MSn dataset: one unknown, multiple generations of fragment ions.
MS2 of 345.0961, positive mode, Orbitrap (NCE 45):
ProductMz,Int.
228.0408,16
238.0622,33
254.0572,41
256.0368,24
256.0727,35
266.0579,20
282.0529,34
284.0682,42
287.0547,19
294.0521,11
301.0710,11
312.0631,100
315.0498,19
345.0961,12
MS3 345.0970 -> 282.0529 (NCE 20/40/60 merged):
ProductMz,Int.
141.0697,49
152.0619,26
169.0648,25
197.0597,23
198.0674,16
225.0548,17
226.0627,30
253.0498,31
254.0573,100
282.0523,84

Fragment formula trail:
C18H17O7+ -(C2H7O2)-> C16H10O5+
What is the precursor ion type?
[M+H]+
Formula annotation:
C18H16O7
So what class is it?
Anthracenes
What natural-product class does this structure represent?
Polyketides; Polycyclic aromatic polyketides; Anthraquinones and anthrones
What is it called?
Obtusin
What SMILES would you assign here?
COc1cc2c(c(O)c1OC)C(=O)c1c(cc(C)c(O)c1OC)C2=O
